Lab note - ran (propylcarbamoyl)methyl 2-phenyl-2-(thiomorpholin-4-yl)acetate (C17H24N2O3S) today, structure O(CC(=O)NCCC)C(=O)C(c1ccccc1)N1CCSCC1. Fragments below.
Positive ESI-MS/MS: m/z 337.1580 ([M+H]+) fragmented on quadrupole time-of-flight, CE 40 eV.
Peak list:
192.0848:100, 164.0533:37, 100.0757:17, 136.0220:9, 72.0808:6, 194.0819:6, 91.0541:3, 166.0489:2
